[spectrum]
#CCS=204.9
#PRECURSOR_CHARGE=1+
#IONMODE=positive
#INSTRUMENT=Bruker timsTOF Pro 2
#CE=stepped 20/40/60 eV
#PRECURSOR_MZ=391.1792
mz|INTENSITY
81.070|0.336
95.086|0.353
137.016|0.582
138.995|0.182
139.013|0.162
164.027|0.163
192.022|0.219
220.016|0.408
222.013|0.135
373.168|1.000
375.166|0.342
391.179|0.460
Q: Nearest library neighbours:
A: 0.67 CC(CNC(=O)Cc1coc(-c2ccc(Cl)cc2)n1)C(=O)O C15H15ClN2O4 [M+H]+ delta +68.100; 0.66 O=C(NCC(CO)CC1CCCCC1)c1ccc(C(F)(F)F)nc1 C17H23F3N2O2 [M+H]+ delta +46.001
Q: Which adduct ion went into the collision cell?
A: [M+H]+
Q: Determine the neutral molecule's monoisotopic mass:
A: 390.1710
Q: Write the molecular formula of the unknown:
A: C21H27ClN2O3
Q: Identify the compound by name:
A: 2-[2-(4-chlorophenyl)-1,3-oxazol-4-yl]-N-[2-(cyclohexylmethyl)-3-hydroxypropyl]acetamide
Q: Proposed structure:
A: O=C(Cc1coc(-c2ccc(Cl)cc2)n1)NCC(CO)CC1CCCCC1
